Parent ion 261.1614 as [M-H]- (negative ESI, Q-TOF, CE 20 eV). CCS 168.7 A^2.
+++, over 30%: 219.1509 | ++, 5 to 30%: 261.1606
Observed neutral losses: C2H2O (ketene) to 219.1509. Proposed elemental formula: C15H22N2O2. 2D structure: CC(=O)NC(C)C(=O)NC(C)CCc1ccccc1.
